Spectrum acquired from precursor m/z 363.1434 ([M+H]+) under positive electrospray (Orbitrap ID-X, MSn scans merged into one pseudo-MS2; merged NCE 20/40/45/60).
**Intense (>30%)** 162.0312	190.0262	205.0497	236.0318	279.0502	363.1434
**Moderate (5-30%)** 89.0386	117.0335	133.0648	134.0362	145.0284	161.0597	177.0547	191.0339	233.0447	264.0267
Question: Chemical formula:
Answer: C19H22O7
Question: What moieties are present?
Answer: ester, phenol, methoxy, benzene ring
Question: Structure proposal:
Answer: CCCCCCOC(=O)c1cc(=O)c(O)c2c(O)c(O)c(OC)cc2c1
Question: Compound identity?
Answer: CU-CPT22
